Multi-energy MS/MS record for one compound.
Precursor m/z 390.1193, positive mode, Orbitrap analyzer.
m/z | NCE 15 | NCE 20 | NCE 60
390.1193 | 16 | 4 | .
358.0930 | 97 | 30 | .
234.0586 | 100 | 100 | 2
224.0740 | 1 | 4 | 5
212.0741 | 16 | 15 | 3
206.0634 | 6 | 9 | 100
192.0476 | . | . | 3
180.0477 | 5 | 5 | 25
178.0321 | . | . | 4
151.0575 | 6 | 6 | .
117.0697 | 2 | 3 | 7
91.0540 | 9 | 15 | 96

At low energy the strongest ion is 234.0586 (C12H12NO2S+), but at high energy 206.0634 (C11H12NOS+) outgrows it.
1. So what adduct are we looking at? [M+H]+
2. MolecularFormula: C20H23NO3S2
3. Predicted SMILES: COC(=O)c1c(NC(=O)C(C)SCc2ccccc2)sc2c1CCCC2
